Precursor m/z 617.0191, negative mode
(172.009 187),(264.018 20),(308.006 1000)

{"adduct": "[2M-H]-", "formula": "C13H11NO4S2", "smiles": "c1(Sc2ccccc2C(=O)O)ccc(S(N)(=O)=O)cc1", "instrument": "Bruker timsTOF Pro 2", "collision_energy": "20 eV", "ccs": "223.5"}
